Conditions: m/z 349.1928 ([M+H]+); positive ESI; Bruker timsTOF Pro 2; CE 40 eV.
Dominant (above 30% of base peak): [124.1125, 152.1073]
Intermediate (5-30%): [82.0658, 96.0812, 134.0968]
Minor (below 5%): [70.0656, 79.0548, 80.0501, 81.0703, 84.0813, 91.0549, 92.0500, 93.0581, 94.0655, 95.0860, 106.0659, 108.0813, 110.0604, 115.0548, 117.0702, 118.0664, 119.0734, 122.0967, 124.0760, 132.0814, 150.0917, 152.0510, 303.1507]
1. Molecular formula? C19H25FN2O3
2. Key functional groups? ester; amide; tertiary amine; benzene ring; piperidine; aryl fluoride
3. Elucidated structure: CCOC(=O)c1ccc(F)c(C)c1NC(=O)C1CCN(C2CC2)CC1
